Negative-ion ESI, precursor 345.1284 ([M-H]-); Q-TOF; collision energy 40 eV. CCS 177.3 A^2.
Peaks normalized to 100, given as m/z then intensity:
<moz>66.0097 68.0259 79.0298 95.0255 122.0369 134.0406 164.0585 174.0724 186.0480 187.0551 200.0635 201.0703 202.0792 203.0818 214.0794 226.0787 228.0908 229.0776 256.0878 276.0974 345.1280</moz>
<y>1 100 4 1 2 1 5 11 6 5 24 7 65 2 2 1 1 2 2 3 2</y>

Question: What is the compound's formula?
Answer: C16H16F2N6O
Question: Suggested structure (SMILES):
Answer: Cc1cnn(Cc2cc(F)ccc2F)c1NC(=O)CCn1cncn1
Question: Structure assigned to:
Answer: N-{1-[(2,5-difluorophenyl)methyl]-4-methyl-1H-pyrazol-5-yl}-3-(1H-1,2,4-triazol-1-yl)propanamide
